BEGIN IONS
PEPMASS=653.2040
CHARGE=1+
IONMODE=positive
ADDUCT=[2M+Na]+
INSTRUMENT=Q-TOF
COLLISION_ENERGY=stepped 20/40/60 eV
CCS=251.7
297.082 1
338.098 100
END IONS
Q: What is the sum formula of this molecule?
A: C15H16F3NO3
